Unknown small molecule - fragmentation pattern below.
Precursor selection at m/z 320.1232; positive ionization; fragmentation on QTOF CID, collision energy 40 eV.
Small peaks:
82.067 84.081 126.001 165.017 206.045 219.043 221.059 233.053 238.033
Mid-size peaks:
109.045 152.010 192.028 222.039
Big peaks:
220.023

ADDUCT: [M+H]+
NEUTRAL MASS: 319.1155
PRECURSOR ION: C16H19FN3OS+
FORMULA: C16H18FN3OS
GROUPS: amide, primary amine, benzene ring, pyrrolidine, thiazole, aryl fluoride
SMILES: NCC1CCN(C(=O)c2csc(Cc3ccccc3F)n2)C1
